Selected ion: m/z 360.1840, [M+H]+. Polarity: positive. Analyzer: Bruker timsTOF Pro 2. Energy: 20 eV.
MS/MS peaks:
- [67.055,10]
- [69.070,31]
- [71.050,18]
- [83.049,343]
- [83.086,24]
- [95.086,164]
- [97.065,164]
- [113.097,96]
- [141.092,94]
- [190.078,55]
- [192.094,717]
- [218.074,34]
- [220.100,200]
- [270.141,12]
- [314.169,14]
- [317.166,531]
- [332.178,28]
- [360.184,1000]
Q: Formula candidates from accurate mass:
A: C18H22FN5O2 (+2.7 ppm), C13H23ClFN9 (+5.1 ppm), C17H30ClN3OS (-8.6 ppm); 51 CHNOPSFCl formulas within 10 ppm
Q: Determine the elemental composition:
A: C18H22FN5O2
Q: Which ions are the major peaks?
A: 220.100 C10H11FN5+; 141.092 C8H13O2+; 113.097 C7H13O+; 97.065 C6H9O+; 95.086 C7H11+; 83.049 C5H7O+; 69.070 C5H9+
Q: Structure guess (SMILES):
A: CC(C(=O)Nc1cc(-n2nnnc2C2CC2)ccc1F)C1CCOCC1
Q: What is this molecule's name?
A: N-[5-(5-cyclopropyl-1H-1,2,3,4-tetrazol-1-yl)-2-fluorophenyl]-2-(oxan-4-yl)propanamide
